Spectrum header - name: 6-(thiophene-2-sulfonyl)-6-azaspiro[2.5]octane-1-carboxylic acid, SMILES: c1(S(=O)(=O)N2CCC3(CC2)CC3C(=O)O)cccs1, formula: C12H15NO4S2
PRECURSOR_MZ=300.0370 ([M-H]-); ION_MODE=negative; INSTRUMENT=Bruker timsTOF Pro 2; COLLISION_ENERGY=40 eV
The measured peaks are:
mzs = [300.0371,256.0481,187.9847,161.9685,146.9579,96.9994,82.9965,77.9659]
intensities = [24,79,25,1000,797,30,991,265]
CCS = 166.1
